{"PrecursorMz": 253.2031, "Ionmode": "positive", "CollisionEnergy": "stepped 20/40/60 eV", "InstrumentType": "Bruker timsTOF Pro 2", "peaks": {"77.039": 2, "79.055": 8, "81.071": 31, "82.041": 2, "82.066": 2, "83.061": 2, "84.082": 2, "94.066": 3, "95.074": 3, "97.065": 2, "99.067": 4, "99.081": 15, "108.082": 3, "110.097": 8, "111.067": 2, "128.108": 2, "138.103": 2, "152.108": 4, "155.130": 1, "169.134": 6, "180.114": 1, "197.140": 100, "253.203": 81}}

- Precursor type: [M+H]+
- Deduce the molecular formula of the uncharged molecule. C13H24N4O
- Exercise: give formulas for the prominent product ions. 197.140 C9H17N4O+; 110.097 C7H12N+; 108.082 C7H10N+; 99.081 C6H11O+; 99.067 C3H7N4+; 95.074 C6H9N+; 81.071 C6H9+; 79.055 C6H7+
- Moieties: secondary amine
- Which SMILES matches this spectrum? CC(C)(C)n1cc(CNC2CCCOCC2)nn1
